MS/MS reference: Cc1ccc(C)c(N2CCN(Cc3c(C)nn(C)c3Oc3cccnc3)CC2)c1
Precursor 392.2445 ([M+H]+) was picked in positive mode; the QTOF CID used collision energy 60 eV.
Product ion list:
dominant [30-100%]: 78.035	130.066	131.074	175.088	202.098 | intermediate [5-30%]: 120.045	158.062	159.068
CCS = 198.1
